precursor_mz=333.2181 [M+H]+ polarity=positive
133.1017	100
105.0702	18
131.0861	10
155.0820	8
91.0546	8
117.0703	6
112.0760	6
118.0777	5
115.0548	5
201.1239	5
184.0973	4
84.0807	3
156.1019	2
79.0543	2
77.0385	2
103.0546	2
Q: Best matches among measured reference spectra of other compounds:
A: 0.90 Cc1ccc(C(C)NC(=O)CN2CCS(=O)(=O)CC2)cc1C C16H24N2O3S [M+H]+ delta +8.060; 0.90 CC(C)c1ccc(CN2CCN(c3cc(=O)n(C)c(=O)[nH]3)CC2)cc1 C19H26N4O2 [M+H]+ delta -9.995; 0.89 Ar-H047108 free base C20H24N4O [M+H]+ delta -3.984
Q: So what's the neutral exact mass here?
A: 332.2100
Q: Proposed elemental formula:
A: C19H28N2O3
Q: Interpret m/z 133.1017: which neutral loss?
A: C9H16N2O3
Q: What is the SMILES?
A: C(=O)(OCC)N1CCC(C(=O)NC(C)c2cc(C)ccc2C)CC1
Q: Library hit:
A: ethyl 4-{[1-(2,5-dimethylphenyl)ethyl]carbamoyl}piperidine-1-carboxylate
Q: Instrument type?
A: Bruker timsTOF Pro 2
Q: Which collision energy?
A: stepped 20/40/60 eV
Q: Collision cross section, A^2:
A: 185.8
